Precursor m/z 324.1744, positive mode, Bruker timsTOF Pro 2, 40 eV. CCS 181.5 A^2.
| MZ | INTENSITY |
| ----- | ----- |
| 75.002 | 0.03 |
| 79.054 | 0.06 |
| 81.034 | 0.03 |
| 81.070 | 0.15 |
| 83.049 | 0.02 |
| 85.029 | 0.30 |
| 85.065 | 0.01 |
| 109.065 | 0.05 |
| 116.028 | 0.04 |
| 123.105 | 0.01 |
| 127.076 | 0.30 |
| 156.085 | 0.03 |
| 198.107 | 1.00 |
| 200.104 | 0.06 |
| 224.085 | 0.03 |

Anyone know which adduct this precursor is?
[M+H]+
Identify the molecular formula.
C16H25N3O2S
Structure, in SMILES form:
O=C(CCC1CCCO1)Nc1nnc(CC2CCCCC2)s1
